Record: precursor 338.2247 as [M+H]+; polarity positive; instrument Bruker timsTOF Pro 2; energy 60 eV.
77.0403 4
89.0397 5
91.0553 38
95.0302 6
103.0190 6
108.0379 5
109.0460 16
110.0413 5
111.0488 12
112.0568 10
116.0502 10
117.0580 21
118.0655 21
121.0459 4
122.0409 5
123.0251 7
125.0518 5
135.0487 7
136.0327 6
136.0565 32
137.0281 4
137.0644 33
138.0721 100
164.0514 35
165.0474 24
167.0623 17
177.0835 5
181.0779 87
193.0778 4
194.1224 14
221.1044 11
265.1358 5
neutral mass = 337.2166
formula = C18H28FN3O2
smiles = CC(C)C(C)(CO)NC(=O)c1ccc(N2CCN(C)CC2)c(F)c1
